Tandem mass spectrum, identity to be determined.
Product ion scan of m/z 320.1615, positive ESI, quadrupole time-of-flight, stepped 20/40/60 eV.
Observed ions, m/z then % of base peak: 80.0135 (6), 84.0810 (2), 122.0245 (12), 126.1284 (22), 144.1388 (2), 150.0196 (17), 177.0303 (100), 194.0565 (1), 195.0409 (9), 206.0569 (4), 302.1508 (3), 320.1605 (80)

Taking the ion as [M+H]+, the neutral mass is 320.1615 - 1.0073 = 319.1542 Da.
Filtering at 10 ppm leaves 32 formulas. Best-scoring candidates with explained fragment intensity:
C9H21N9O2S +1.0 ppm, 100%
C16H21N3O4 +3.2 ppm, 100%
C14H23F2N3OS +3.9 ppm, 93%
C11H22ClN7O2 +5.9 ppm, 93%
Candidate C16H21N3O4 preferred (+3.2 ppm, RDBE 8); candidates such as C9H21N9O2S achieve the same coverage only with more heteroatom kinds.
Observed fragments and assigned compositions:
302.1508 C16H20N3O3+, loss of water (H2O)
206.0569 C9H8N3O3+, loss of C7H14O
177.0303 C8H5N2O3+, loss of C8H17NO
126.1284 C8H16N+, loss of C8H6N2O4
Fragment-to-structure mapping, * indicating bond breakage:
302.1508 *CC1(CCC)CCN(C(=O)c2c(C)oc3nc[nH]c(=O)c23)C1
177.0303 *C(=O)c1c(C)oc2nc[nH]c(=O)c12
126.1284 *CC1(CCC)CCN(*)C1
Identified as 5-[3-(hydroxymethyl)-3-propylpyrrolidine-1-carbonyl]-6-methyl-3H,4H-furo[2,3-d]pyrimidin-4-one (C16H21N3O4); SMILES: C(CC)C1(CO)CCN(C(=O)c2c(C)oc3nc[nH]c(=O)c23)C1
Isomeric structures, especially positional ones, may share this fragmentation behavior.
